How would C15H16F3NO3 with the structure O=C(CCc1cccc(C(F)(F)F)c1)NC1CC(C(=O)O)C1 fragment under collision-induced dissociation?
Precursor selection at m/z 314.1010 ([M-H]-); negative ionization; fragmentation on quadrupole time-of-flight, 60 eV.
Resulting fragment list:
Peak m/z	Height
139.052	0.05
145.027	1.00
153.053	0.05
169.029	0.03
171.043	0.26
179.031	0.10
CCS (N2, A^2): 173.8
